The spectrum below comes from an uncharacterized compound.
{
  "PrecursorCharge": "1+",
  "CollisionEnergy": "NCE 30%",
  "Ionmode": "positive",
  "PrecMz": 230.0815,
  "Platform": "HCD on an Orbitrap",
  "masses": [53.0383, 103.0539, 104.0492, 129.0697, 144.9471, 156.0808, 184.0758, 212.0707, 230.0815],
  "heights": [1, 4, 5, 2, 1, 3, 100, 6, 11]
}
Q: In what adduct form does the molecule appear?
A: [M+H]+
Q: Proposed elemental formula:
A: C13H11NO3
Q: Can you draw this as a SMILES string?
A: O=C(O)c1nc(-c2ccccc2)oc1C1CC1
Q: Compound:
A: 5-CYCLOPROPYL-2-PHENYL-1,3-OXAZOLE-4-CARBOXYLIC ACID
